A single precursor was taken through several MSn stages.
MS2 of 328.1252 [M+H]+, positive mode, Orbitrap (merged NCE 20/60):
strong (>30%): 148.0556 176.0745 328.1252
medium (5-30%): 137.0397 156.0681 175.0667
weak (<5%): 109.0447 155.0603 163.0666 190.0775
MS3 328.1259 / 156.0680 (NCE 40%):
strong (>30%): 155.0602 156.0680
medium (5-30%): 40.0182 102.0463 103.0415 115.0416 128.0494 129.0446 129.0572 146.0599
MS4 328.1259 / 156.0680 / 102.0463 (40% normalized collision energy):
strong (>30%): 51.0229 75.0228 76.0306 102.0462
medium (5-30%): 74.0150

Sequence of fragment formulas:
C18H16F2N3O+, minus C8H8F2NO gives C10H8N2+, minus C2H2N2 gives C8H6+
FORMULA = C18H15F2N3O
SMILES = Cc1ccc(F)cc1C(=O)NCc1ccc(-n2ccnc2)c(F)c1
